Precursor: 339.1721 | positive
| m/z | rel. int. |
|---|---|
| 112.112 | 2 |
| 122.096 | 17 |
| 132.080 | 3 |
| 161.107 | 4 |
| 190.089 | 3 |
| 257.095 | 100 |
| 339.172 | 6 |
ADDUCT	[M+H]+
CANDIDATE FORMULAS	C17H23FN2O4 (+1.9 ppm), C18H19FN6 (-2.1 ppm), C13H22N8OS (+3.2 ppm), C15H28F2N2S2 (-4.1 ppm), C17H26N2O3S (-4.7 ppm); 21 CHNOPSFCl formulas within 5 ppm
FORMULA	C17H26N2O3S
FRAGMENTS	257.095 C11H17N2O3S+, 161.107 C10H13N2+, 122.096 C8H12N+
RDBE	6
SMILES	C1CCCC(N(CC(=O)Nc2cc(C)ccc2C)S(C)(=O)=O)C1
INSTRUMENT	Orbitrap ID-X
COLLISION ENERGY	15% (normalized)
